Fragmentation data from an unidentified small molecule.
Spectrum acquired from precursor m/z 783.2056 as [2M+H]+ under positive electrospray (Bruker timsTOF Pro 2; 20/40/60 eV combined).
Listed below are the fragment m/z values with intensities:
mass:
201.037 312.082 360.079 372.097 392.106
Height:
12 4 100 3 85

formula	C18H15F2N3O5
smiles	COC(=O)c1n[nH]c2ccc(NC(=O)c3ccc(OC(F)F)c(OC)c3)cc12
